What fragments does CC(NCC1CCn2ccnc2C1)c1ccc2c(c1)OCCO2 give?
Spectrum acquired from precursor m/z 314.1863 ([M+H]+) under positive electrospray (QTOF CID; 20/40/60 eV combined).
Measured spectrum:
91.055 22
107.050 3
119.050 6
135.091 9
152.119 34
163.076 100
314.188 5
